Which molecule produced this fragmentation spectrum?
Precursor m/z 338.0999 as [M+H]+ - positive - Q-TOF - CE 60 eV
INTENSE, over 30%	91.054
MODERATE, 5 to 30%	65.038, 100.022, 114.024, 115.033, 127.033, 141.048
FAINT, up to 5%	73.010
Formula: C15H19N3O2S2
Name: 1-(5-methyl-1,3-thiazol-2-yl)-4-phenylmethanesulfonylpiperazine
Smiles: Cc1cnc(N2CCN(S(=O)(=O)Cc3ccccc3)CC2)s1
